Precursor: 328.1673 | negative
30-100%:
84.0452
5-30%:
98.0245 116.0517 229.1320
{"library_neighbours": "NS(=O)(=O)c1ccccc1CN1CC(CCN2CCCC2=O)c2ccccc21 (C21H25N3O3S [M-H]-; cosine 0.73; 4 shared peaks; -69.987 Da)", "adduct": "[M-H]-", "candidate_formulas": "C9H25FN7O3P (+1.6 ppm), C18H23N3O3 (+1.9 ppm), C11H20FN9O2 (+6.6 ppm), C13H29F2N3S2 (-7.7 ppm), C15H27N3O3S (-8.3 ppm); 35 CHNOPSFCl formulas within 10 ppm", "formula": "C18H23N3O3", "fragments": "116.0517 C8H6N-, 98.0245 C4H4NO2-, 84.0452 C4H6NO-", "smiles": "CNC(=O)CC(=O)N1CC(CCN2CCCC2=O)c2ccccc21", "instrument": "Bruker timsTOF Pro 2", "collision_energy": "40 eV", "ccs": "179.9"}
